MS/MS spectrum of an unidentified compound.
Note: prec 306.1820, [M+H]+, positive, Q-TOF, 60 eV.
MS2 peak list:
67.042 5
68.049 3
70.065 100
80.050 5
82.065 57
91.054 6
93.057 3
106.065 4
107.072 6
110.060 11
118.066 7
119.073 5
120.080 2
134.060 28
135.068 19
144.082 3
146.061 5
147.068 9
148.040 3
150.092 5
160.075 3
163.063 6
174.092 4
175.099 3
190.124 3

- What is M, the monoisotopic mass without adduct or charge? 305.1739
- What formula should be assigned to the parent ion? C16H24N3O3+
- Annotated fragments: 147.068 C9H9NO+; 135.068 C8H9NO+; 134.060 C8H8NO+; 118.066 C8H8N+; 110.060 C6H8NO+; 91.054 C7H7+; 82.065 C5H8N+; 70.065 C4H8N+
- Assignment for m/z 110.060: C6H8NO+
- What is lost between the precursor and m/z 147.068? C7H15N2O2
- Which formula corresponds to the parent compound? C16H23N3O3
- Which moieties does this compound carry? amide, methoxy, tertiary amine, benzene ring, pyrrolidine
- Resolved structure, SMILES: CNC(=O)C1CCCN1CC(=O)Nc1cc(C)ccc1OC
